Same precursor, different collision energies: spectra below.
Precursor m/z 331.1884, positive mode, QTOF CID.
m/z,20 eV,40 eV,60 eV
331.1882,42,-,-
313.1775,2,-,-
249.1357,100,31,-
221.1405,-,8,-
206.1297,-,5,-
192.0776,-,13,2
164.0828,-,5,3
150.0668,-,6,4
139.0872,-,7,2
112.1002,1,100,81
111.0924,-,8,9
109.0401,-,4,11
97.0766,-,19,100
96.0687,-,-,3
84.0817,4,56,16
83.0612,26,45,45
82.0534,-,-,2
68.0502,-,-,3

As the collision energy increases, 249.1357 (C12H17N4O2+) gives way to 97.0766 (C5H9N2+) as the dominant ion.
adduct: [M+H]+
fragments: 249.1357 C12H17N4O2+, 192.0776 C9H10N3O2+, 112.1002 C6H12N2+, 109.0401 C5H5N2O+, 97.0766 C5H9N2+, 84.0817 C5H10N+, 83.0612 C4H7N2+
formula: C16H22N6O2
smiles: CCN1CCN(C(=O)c2cc(C)nc(O)n2)CC1c1nccn1C
